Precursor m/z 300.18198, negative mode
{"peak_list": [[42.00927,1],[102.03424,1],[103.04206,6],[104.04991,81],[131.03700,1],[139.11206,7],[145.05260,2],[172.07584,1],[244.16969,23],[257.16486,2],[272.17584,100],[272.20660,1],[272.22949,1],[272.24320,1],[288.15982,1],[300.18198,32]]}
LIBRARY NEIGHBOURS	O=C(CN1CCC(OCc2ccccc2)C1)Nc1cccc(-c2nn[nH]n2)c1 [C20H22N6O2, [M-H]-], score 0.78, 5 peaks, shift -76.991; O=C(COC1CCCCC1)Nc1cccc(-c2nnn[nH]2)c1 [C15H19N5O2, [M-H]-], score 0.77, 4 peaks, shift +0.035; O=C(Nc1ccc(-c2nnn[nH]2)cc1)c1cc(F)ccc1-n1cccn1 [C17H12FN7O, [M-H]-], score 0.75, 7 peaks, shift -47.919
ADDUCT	[M-H]-
FORMULA	C16H23N5O
FRAGMENTS	139.11206 C9H15O-; 104.04991 C7H6N-; 103.04206 C7H5N-
SMILES	CC(CC(=O)Nc1ccccc1-c1nn[nH]n1)CC(C)(C)C
NAME	3,5,5-trimethyl-N-[2-(1H-tetraazol-5-yl)phenyl]hexanamide
INSTRUMENT	Orbitrap ID-X
COLLISION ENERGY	NCE 30%
